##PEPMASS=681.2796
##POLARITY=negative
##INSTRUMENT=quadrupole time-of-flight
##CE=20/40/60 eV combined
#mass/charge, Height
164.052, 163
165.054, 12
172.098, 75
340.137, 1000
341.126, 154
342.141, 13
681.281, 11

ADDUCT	[2M-H]-
NEUTRAL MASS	341.1439
FORMULA	C17H21F2NO4
SMILES	O=C(CCc1cccc(F)c1F)NCC(C(=O)O)C1CCOCC1
